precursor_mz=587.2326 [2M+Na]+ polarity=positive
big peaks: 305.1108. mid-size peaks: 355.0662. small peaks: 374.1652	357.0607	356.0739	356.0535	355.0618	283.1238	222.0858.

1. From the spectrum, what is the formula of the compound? C13H18N2O5
2. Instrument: Bruker timsTOF Pro 2
3. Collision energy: 20 eV
4. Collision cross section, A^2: 223.7
